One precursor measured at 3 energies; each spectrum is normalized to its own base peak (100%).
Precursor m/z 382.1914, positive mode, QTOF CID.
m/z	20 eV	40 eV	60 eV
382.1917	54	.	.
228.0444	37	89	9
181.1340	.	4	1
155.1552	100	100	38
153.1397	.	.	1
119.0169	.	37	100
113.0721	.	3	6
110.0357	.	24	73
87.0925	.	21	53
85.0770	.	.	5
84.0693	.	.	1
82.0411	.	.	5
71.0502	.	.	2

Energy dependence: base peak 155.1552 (C9H19N2+) at low CE -> 119.0169 (C4H7O2S+) at high CE.
1. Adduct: [M+H]+
2. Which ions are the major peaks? 155.1552 C9H19N2+, 119.0169 C4H7O2S+, 110.0357 C4H4N3O+, 87.0925 C4H11N2+
3. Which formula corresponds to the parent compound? C17H27N5O3S
4. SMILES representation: N(C(=O)N1CCN(C2CCCC2)CC1)c1ccnn1C1CCS(=O)(=O)C1
5. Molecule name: 4-cyclopentyl-N-[1-(1,1-dioxo-1lambda6-thiolan-3-yl)-1H-pyrazol-5-yl]piperazine-1-carboxamide
